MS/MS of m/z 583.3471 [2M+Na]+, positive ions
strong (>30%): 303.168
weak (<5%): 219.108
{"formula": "C15H24N2O3", "instrument": "Bruker timsTOF Pro 2", "collision_energy": "60 eV", "ccs": "252.2"}
